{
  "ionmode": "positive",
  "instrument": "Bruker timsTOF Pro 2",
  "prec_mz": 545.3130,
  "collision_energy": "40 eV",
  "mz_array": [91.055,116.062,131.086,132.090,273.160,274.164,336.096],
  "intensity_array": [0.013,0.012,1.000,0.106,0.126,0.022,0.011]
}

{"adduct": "[2M+H]+", "formula": "C16H20N2O2", "smiles": "O=C1CCCC(C(=O)NCc2ccc(C3CC3)cc2)N1"}
